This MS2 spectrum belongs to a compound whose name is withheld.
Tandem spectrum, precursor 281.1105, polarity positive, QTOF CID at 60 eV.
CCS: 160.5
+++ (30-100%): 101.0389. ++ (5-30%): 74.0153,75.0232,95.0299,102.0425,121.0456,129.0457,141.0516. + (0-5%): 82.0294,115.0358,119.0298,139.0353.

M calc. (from [M+H]+): 281.1105 - 1.0073 = 280.1032 Da
29 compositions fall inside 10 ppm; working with C14H14F2N2O2 (+3.2 ppm; RDBE 8).
With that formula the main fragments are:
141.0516 C8H7F2+, loss of C6H8N2O2
115.0358 C6H5F2+, loss of C8H10N2O2
101.0389 C8H5+, loss of C6H10F2N2O2
75.0232 C6H3+, loss of C8H12F2N2O2
74.0153 C6H2+, loss of C8H13F2N2O2
Fragments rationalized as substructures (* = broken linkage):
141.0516 *C(C)c1ccc(F)cc1F
115.0358 *c1ccc(F)cc1F
Compound: N-[1-(2,4-difluorophenyl)ethyl]-3,5-dimethyl-1,2-oxazole-4-carboxamide. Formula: C14H14F2N2O2. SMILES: n1oc(C)c(C(=O)NC(C)c2ccc(F)cc2F)c1C.
Stereo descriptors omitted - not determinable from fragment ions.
